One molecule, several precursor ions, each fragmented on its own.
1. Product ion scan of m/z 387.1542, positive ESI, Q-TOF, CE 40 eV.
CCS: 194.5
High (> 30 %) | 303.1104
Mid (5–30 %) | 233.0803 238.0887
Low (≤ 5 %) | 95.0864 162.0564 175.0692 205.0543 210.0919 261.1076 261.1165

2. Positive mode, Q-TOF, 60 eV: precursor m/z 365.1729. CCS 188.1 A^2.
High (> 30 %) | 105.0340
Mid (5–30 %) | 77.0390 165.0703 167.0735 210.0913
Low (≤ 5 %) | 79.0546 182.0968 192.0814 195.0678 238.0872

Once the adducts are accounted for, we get 364.1650 from 387.1542 as [M+Na]+; 364.1656 from 365.1729 as [M+H]+.
Formula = C19H20N6O2
Fragments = from the [M+Na]+ precursor, 303.1104 C17H16N2NaO2+
Smiles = Cc1ccc(C(=O)NC(C)c2nnnn2C)cc1NC(=O)c1ccccc1
